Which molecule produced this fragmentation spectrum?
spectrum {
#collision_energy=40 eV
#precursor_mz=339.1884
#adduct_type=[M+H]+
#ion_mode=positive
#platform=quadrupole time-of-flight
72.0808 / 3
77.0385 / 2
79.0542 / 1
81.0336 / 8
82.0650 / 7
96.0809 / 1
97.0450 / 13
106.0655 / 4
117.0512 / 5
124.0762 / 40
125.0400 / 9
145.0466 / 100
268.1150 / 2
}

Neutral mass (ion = [M+H]+): 339.1884 - 1.0073 = 338.1811 Da.
Mass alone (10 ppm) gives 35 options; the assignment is C18H24F2N2O2, error +1.6 ppm, RDBE 7.
Peak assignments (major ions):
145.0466 C7H7F2O+, loss of C11H18N2O
125.0400 C7H6FO+, loss of C11H19FN2O
124.0762 C7H10NO+, loss of C11H15F2NO
117.0512 C6H7F2+, loss of C12H18N2O2
97.0450 C6H6F+, loss of C12H19FN2O2
82.0650 C5H8N+, loss of C13H17F2NO2
81.0336 C5H5O+, loss of C13H20F2N2O
Fragment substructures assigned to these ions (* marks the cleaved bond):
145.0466 *C(=O)C1C2CC(F)(F)CC21
124.0762 *NCC(*)c1ccc(C)o1
117.0512 *C1C2CC(F)(F)CC12
82.0650 *C(*)N1CCCC1
The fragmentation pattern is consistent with Cc1ccc(C(CNC(=O)C2C3CC(F)(F)CC32)N2CCCC2)o1, formula C18H24F2N2O2.
A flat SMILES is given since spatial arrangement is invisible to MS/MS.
